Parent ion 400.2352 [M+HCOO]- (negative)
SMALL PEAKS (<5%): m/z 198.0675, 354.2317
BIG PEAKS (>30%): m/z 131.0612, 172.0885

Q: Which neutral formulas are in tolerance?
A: C20H29N5O (-0.6 ppm), C15H29F4N5 (+3.1 ppm), C17H30FN5O2 (-3.8 ppm), C18H34N3O2P (-5.3 ppm), C13H34N5O4P (+6.1 ppm); 18 CHNOPSFCl formulas within 10 ppm
Q: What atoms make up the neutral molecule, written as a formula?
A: C20H29N5O
Q: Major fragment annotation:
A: 354.2317 C20H28N5O-; 172.0885 C10H10N3-
Q: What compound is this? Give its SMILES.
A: Cc1nn(-c2ccccc2)cc1NC(=O)NC1CCC(CN(C)C)CC1
Q: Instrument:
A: Bruker timsTOF Pro 2
Q: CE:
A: 40 eV
Q: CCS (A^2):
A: 211.6
